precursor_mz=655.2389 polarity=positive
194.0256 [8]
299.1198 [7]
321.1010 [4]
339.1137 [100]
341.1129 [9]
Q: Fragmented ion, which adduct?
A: [2M+Na]+
Q: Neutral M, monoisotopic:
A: 316.1245
Q: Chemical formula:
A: C17H20N2O2S
Q: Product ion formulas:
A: 339.1137 C17H20N2NaO2S+
Q: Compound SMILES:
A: CC(C)c1nc(C(=O)N2CCc3ccccc3C2CO)cs1
Q: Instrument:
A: Bruker timsTOF Pro 2
Q: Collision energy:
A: 60 eV
Q: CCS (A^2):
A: 256.0
